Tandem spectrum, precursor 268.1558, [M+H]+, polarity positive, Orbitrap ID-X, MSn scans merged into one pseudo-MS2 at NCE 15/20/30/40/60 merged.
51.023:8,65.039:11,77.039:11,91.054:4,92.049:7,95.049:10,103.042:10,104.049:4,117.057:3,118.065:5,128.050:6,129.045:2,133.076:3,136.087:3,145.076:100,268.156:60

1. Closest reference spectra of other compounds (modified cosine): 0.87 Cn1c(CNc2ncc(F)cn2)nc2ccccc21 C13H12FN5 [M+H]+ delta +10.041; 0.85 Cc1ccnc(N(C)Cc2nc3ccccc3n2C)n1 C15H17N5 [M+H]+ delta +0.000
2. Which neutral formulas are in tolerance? C15H17N5 (+0.5 ppm), C12H26FNS2 (-2.0 ppm), C7H21N7O2S (+2.9 ppm); 5 CHNOPSFCl formulas within 5 ppm
3. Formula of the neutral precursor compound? C15H17N5
4. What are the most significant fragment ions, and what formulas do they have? 145.076 C9H9N2+; 128.050 C9H6N+; 92.049 C6H6N+; 77.039 C6H5+
5. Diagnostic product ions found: 77.039 = phenyl
6. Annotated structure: Cc1cc(C)nc(NCc2nc3ccccc3n2C)n1
